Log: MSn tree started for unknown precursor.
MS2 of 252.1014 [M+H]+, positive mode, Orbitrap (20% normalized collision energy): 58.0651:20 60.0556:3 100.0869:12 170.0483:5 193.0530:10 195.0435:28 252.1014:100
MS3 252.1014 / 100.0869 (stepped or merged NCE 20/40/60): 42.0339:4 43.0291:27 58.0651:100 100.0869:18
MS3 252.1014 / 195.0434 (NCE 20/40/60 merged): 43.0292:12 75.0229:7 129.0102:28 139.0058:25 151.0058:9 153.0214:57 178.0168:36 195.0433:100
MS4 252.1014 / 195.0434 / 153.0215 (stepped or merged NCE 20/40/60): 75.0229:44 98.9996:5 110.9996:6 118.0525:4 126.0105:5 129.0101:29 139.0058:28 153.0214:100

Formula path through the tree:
C11H15ClN5+, minus C7H5ClN2 gives C4H10N3+
C11H15ClN5+, minus C3H7N gives C8H8ClN4+, minus CH2N2 gives C7H6ClN2+
Q: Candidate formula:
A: C11H14ClN5
Q: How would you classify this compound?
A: Triazines / Aminotriazines
Q: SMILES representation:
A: CC1(C)N=C(N)N=C(N)N1c1ccc(Cl)cc1
Q: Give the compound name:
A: Cycloguanil
